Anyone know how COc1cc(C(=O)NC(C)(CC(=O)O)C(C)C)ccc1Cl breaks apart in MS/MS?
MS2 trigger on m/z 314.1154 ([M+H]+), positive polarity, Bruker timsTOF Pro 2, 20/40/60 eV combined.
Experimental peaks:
77.0392 9
83.0862 6
86.0969 7
108.0573 10
111.0000 13
111.0810 31
125.9873 14
128.0032 34
129.0916 6
141.0110 18
143.0266 34
169.0059 95
186.0326 100
254.0952 12
296.1051 16
314.1155 5
